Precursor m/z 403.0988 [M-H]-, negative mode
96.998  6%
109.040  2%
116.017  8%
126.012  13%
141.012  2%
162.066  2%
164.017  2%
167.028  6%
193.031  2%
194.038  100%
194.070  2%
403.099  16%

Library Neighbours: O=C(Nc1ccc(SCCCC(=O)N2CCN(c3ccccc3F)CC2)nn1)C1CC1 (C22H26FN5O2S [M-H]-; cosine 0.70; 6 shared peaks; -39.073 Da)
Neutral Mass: 404.1074
Candidate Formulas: C15H19F2N4O5P (-0.1 ppm), C16H27ClF2O3S2 (+0.6 ppm), C12H20F3N4O6P (-2.9 ppm), C19H21ClN4O2S (-3.2 ppm), C25H18F2OS (+3.5 ppm); 100 CHNOPSFCl formulas within 5 ppm
Formula: C19H21ClN4O2S
Smiles: O=C(CCCSc1ccc(NC(=O)C2CC2)nn1)NCc1ccccc1Cl
Instrument: Orbitrap ID-X
Collision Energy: NCE 20/30/60 merged
